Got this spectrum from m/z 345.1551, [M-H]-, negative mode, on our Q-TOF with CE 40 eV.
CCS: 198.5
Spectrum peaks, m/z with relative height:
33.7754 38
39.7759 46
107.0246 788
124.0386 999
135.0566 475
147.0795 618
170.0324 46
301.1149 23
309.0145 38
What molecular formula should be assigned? C15H21F3N4O2. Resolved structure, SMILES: Cc1noc(C2CC2)c1NC(=O)N1CCCN(CC(F)(F)F)CC1.
